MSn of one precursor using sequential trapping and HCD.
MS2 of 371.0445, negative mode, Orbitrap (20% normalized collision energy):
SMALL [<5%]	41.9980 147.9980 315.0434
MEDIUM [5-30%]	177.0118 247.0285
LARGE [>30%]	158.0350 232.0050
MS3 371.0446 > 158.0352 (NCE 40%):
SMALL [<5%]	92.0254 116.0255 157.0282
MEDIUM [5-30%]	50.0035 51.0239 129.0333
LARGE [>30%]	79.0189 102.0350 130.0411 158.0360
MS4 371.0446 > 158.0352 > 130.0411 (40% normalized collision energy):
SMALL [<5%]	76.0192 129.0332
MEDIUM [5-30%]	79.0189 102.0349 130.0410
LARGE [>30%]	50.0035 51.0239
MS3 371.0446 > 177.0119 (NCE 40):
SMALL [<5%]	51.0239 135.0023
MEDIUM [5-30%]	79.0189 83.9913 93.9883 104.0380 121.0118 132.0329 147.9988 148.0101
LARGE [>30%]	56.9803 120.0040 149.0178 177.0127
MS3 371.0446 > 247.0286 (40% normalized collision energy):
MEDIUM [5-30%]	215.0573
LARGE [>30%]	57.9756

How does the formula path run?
C16H11N4O5S- -(C6H4O3)-> C10H7N4O2S-
Precursor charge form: [M-H]-. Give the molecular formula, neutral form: C16H12N4O5S. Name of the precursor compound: METHYL 5-({[2-(FURAN-2-YL)-4-OXO-4H,5H-PYRAZOLO[1,5-D][1,2,4]TRIAZIN-7-YL]SULFANYL}METHYL)FURAN-2-CARBOXYLATE. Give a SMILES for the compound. COC(=O)c1ccc(CSc2n[nH]c(=O)c3cc(-c4ccco4)nn23)o1.
